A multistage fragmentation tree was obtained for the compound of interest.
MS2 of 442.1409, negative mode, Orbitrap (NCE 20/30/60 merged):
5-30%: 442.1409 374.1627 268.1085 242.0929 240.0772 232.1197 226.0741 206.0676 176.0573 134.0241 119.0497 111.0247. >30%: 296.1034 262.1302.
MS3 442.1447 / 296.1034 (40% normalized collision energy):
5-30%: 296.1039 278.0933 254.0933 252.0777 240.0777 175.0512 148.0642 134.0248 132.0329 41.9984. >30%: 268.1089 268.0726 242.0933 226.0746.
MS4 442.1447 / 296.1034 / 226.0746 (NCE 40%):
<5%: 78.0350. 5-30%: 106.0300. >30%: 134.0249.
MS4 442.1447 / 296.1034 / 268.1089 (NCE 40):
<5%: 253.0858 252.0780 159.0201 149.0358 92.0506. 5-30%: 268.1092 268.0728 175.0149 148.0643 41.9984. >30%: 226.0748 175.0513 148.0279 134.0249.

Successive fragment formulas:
C25H20N3O5-, minus C9H6O2 gives C16H14N3O3-, minus C3H4NO gives C13H10N2O2-
C25H20N3O5-, minus C9H6O2 gives C16H14N3O3-, minus CO gives C15H14N3O2-
ADDUCT: [M-H]-
FORMULA: C25H21N3O5
SMILES: c1c(NC(=O)C2Cc3ccccc3O2)cccc1C(=O)Nc1ccc2c(c1)NC(=O)C(C)O2
